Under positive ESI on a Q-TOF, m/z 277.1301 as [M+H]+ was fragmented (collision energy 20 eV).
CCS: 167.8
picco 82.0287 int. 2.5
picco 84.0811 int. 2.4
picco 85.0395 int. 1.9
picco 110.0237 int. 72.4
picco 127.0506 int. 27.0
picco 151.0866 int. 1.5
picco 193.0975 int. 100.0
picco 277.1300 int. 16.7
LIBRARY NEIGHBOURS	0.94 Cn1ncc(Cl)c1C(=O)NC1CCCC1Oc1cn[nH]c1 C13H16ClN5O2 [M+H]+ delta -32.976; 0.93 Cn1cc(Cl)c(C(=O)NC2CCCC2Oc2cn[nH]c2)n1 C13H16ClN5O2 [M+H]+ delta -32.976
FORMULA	C13H16N4O3
SMILES	Cc1ncoc1C(=O)NC1CCCC1Oc1cn[nH]c1
